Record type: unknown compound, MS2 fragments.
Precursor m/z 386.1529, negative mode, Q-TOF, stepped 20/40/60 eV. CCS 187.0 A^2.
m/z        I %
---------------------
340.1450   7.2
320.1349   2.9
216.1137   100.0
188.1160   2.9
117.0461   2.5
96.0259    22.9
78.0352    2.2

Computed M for [M+HCOO]-: 386.1529 - 44.9982 = 341.1547
Of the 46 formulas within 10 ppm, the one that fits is C19H20FN3O2 (+2.2 ppm, RDBE 11).
Fragment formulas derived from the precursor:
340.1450 C19H19FN3O2-, loss of formic acid from the adduct (CH2O2)
216.1137 C12H14N3O-, loss of C8H7FO3
96.0259 C5H3FN-, loss of C15H18N2O4
Q: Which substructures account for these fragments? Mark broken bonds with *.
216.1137 *NCC1CCCCN1C(=O)c1ccncc1*
96.0259 *c1ccncc1F
The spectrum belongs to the C19H20FN3O2 compound c1nccc(C(=O)N2CCCCC2CNC(=O)c2ccccc2)c1F.
